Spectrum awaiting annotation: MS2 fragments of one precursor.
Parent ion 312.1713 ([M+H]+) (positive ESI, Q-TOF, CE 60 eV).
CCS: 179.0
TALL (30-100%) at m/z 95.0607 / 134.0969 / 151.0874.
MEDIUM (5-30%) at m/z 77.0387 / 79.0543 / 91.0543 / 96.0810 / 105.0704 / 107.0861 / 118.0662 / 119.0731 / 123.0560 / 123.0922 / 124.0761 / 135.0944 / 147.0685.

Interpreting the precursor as [M+H]+ gives M = 312.1713 - 1.0073, i.e. 311.1640 Da.
Tolerance 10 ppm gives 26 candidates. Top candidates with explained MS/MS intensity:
C15H22FN3O3 -1.6 ppm, 97%
C18H21N3O2 +2.1 ppm, 97%
C13H22ClN7 +4.8 ppm, 95%
C11H18FN9O +7.0 ppm, 97%
C15H25N3O2S -8.8 ppm, 97%
Equal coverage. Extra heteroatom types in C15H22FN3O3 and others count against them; C18H21N3O2 stands (+2.1 ppm, RDBE 10).
Which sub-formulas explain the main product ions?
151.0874 C8H11N2O+, loss of C10H11NO
134.0969 C9H12N+, loss of C9H10N2O2
123.0560 C6H7N2O+, loss of C12H15NO
119.0731 C8H9N+, loss of C10H13N2O2
118.0662 C8H8N+, loss of C10H14N2O2
105.0704 C8H9+, loss of C10H13N3O2
95.0607 C5H7N2+, loss of C13H15NO2
91.0543 C7H7+, loss of C11H15N3O2
77.0387 C6H5+, loss of C12H17N3O2; phenyl
These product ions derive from Cc1ccc(C)c(NC(=O)Cn2cnc3c(c2=O)CCCC3)c1, molecular formula C18H21N3O2.
